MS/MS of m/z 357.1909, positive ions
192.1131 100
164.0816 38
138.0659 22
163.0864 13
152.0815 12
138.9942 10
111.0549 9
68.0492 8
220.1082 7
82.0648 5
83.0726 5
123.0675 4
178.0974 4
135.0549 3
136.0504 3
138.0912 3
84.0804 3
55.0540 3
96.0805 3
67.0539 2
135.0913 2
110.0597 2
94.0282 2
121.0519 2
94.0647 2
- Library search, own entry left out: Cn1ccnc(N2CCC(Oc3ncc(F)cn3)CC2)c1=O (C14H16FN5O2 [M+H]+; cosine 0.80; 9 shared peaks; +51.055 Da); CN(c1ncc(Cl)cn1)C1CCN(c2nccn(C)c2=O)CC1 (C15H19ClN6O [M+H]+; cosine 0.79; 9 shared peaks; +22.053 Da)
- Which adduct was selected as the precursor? [M+H]+
- Chemical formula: C19H24N4O3
- Annotated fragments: 220.1082 C11H14N3O2+, 192.1131 C10H14N3O+, 164.0816 C8H10N3O+, 163.0864 C9H11N2O+, 152.0815 C7H10N3O+, 138.0659 C6H8N3O+, 111.0549 C5H7N2O+, 68.0492 C4H6N+
- Which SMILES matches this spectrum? COc1ccc(C)cc1NC(=O)C1CCCN(c2ccc(=O)n(C)n2)C1
- MS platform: Orbitrap ID-X
- CE: NCE 60%
